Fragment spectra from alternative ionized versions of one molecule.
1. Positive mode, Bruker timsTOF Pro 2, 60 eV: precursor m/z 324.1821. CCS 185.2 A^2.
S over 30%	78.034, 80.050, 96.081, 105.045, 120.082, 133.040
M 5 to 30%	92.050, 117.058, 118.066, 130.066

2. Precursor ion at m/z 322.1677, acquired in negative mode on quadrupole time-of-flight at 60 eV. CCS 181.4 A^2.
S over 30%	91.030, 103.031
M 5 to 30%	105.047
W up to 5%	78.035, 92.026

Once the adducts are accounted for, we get 323.1748 from 324.1821 as [M+H]+; 323.1750 from 322.1677 as [M-H]-.
Question: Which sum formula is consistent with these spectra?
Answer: C18H21N5O
Question: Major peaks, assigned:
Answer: from the [M+H]+ precursor, 133.040 C7H5N2O+; 120.082 C8H10N+; 105.045 C6H5N2+; 96.081 C6H10N+; 78.034 C5H4N+
Question: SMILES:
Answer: N1(C)CCC(CNC(=O)c2cc(C#N)cn2C)C1c1cccnc1
